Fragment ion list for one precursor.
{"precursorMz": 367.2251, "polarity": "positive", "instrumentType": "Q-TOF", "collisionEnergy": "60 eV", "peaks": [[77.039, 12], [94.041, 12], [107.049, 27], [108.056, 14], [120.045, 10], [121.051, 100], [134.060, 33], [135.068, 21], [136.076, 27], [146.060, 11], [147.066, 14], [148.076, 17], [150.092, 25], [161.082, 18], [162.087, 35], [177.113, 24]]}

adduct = [M+H]+
neutral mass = 366.2168
precursor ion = C20H27N6O+
fragments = 136.076 C8H10NO+, 134.060 C8H8NO+, 121.051 C5H5N4+
diagnostic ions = 77.039 = phenyl
formula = C20H26N6O
rdbe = 11
groups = methoxy, aniline nitrogen, benzene ring, piperazine
smiles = COc1cccc(N2CCN(c3ccc4nnc(C(C)(C)C)n4n3)CC2)c1
